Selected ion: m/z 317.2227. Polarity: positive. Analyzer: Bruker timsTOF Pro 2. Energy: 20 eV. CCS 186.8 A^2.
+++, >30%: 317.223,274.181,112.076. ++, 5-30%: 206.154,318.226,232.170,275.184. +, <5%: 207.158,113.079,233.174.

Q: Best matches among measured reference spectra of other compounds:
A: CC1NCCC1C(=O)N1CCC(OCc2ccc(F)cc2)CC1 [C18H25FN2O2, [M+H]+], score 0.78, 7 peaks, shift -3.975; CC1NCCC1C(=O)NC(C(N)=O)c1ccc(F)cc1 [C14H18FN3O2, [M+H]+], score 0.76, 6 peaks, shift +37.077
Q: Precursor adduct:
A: [M+H]+
Q: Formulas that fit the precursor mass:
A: C12H28N8S (-1.1 ppm), C19H28N2O2 (+1.1 ppm), C9H26F2N8O2 (+2.4 ppm), C18H33ClO2 (-4.7 ppm), C15H24N8 (+9.6 ppm); 12 CHNOPSFCl formulas within 10 ppm
Q: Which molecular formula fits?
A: C19H28N2O2
Q: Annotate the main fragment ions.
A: 274.181 C17H24NO2+; 232.170 C15H22NO+; 206.154 C13H20NO+; 112.076 C6H10NO+
Q: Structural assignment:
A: COc1cccc(CC2CCN(C(=O)C3CCNC3C)CC2)c1
